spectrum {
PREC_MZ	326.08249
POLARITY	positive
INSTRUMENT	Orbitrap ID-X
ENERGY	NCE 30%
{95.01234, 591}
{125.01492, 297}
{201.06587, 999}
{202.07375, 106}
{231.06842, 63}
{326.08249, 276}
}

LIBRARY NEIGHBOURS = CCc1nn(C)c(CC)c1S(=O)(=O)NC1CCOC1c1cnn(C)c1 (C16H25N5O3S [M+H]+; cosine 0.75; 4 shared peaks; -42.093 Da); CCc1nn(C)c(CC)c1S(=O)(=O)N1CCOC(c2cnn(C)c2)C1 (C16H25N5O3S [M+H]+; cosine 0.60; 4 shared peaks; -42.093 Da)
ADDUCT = [M]+
CANDIDATE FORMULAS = C12H20Cl2F4O (+0.9 ppm), C18H15ClN2O2 (+2.6 ppm), C8H16ClFN8OS (-3.1 ppm), C16H11F5N2 (-3.7 ppm); 38 CHNOPSFCl formulas within 5 ppm
FORMULA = C18H15ClN2O2
FRAGMENTS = 201.06587 C11H9N2O2+, 125.01492 C7H6Cl+, 95.01234 C5H3O2+
DIAGNOSTIC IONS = 125.01492 = chlorobenzyl
SMILES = O=C(Nc1ccc(NCc2ccc(Cl)cc2)cc1)c1ccco1
